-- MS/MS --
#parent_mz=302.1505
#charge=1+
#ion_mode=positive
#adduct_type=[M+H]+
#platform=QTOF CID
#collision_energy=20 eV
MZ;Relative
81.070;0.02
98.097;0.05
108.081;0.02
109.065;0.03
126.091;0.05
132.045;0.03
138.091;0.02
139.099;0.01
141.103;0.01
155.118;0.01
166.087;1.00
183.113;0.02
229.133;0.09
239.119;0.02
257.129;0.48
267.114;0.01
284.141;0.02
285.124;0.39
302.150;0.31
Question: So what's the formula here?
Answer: C16H19N3O3
Question: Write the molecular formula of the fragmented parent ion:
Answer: C16H20N3O3+
Question: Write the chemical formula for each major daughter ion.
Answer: 285.124 C16H17N2O3+, 257.129 C15H17N2O2+, 166.087 C9H12NO2+
Question: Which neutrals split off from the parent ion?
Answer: H3N (ammonia) to 285.124, CH3NO (formamide (or NH3 + CO)) to 257.129
Question: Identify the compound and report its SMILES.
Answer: CC1CCC(C(N)=O)CN1C(=O)COc1ccc(C#N)cc1
